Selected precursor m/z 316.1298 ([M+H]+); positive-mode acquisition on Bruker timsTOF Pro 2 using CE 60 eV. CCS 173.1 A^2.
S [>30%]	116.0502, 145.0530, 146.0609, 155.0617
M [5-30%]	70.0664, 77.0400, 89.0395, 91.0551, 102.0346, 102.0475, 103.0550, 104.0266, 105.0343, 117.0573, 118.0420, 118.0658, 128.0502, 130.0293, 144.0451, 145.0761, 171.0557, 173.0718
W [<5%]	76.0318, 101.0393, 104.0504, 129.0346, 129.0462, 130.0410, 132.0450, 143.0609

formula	C16H17N3O4
smiles	Cn1nc(CC(=O)N2CCCC2C(=O)O)c2ccccc2c1=O
